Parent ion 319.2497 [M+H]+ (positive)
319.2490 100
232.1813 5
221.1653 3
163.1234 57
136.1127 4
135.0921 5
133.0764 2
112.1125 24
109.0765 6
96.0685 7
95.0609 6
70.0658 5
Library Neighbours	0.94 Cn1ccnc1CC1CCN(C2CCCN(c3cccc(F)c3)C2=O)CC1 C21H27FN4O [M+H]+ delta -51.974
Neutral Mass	318.2420
Candidate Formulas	C18H30N4O (+1.5 ppm), C18H38S2 (+2.9 ppm), C17H34O5 (+5.7 ppm); 9 CHNOPSFCl formulas within 10 ppm
Formula	C18H30N4O
Fragments	163.1234 C10H15N2+; 112.1125 C7H14N+; 96.0685 C5H8N2+
Smiles	CC(C)N1CCCC(N2CCC(Cc3nccn3C)CC2)C1=O
Instrument	Bruker timsTOF Pro 2
Collision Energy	stepped 20/40/60 eV
Ccs	175.9
